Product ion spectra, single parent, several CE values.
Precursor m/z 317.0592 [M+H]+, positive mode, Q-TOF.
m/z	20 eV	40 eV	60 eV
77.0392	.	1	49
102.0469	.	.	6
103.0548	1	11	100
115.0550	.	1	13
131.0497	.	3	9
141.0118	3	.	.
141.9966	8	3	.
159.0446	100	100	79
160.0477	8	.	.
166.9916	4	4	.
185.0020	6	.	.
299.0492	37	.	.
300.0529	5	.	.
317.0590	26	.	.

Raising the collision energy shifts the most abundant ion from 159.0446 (C10H7O2+) to 103.0548 (C8H7+).
Q: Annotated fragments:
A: 299.0492 C15H11N2O3S+, 159.0446 C10H7O2+, 115.0550 C9H7+, 103.0548 C8H7+, 77.0392 C6H5+
Q: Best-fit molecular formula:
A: C15H12N2O4S
Q: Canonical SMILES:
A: Cc1c(C(=O)NCc2nc(C(=O)O)cs2)oc2ccccc12
